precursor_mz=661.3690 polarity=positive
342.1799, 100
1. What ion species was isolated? [2M+Na]+
2. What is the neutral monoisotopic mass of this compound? 319.1896
3. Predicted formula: C17H25N3O3
4. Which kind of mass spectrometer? Bruker timsTOF Pro 2
5. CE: 20/40/60 eV combined
6. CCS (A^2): 252.2
